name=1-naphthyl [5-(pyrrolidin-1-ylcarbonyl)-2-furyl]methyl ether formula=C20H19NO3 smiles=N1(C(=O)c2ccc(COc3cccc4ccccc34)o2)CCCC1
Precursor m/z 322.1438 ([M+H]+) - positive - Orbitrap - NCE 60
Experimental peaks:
LARGE, >30% | 81.033 [C5H5O+] / 108.021 [C6H4O2+] / 150.091 [C9H12NO+]
MEDIUM, 5-30% | 52.031 [C4H4+] / 55.054 [C4H7+] / 70.065 [C4H8N+] / 80.026 [C5H4O+] / 179.094 [C10H13NO2+]
